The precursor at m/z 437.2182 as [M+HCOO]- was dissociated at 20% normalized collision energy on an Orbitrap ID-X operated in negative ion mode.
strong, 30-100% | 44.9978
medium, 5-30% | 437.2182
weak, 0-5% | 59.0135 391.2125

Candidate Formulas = C22H32O6 (+0.3 ppm), C18H29ClN8 (-1.0 ppm), C15H29F5N4O2 (-2.7 ppm), C20H37FO2S2 (-4.9 ppm), C16H28N10S (-4.9 ppm); 29 CHNOPSFCl formulas within 5 ppm
Formula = C22H32O6
Diagnostic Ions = 59.0135 = acetate or sugar cross-ring ion
Rdbe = 7
Class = Prenol lipids
Smiles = CC(=O)OCC12CCC(C)C(C)(CCC3=CC(=O)OC3)C1CC(O)C=C2CO
Name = Blinin
Main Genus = Eschenbachia
